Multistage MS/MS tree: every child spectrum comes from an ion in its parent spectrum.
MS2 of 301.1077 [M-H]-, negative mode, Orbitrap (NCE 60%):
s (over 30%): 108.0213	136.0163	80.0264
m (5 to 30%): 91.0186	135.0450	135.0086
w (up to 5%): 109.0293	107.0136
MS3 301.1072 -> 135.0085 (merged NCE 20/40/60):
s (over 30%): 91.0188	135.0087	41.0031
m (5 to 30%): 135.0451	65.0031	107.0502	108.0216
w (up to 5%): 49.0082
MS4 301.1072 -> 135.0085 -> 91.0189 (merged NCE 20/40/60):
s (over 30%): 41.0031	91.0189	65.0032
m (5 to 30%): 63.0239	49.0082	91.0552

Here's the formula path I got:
C17H17O5- -(C10H14O2)-> C7H3O3- -(CO2)-> C6H3O-
- Neutral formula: C17H18O5
- Predicted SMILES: COc1cc(OC)cc(C(C)C(=O)c2ccc(O)cc2O)c1
- Which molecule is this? 1-(2,4-dihydroxyphenyl)-2-(3,5-dimethoxyphenyl)propan-1-one
